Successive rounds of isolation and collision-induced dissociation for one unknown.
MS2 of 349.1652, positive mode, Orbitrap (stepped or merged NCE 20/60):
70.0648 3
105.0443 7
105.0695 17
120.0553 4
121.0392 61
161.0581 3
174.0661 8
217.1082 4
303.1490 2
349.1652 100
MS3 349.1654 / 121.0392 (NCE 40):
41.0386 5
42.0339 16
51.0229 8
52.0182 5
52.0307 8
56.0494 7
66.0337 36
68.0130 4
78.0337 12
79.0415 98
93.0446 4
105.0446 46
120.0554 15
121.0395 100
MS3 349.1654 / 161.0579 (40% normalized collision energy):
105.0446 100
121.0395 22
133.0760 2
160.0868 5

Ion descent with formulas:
C20H21N4O2+, minus C14H16N2O gives C6H5N2O+
C20H21N4O2+, minus C12H14NO gives C8H7N3O+
Adduct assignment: [M+H]+
What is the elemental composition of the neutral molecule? C20H20N4O2
Structure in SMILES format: Cc1ccccc1CC(=O)N1CCC(c2nc(-c3ccncc3)no2)C1
What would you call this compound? 2-(2-METHYLPHENYL)-1-{3-[3-(PYRIDIN-4-YL)-1,2,4-OXADIAZOL-5-YL]PYRROLIDIN-1-YL}ETHAN-1-ONE
